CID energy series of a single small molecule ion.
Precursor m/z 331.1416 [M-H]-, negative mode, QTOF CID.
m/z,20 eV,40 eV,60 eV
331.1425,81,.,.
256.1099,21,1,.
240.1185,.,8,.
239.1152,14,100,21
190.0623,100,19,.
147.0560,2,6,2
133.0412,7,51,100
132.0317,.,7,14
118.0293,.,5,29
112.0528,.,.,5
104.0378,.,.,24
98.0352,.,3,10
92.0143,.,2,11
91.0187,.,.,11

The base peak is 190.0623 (C9H8N3O2-) when the collision energy is low and 133.0412 (C7H5N2O-) when it is high.
1. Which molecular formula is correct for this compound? C16H20N4O4
2. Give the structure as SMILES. COC(=O)N1CCC(NCc2nc(-c3cccc(O)c3)no2)CC1
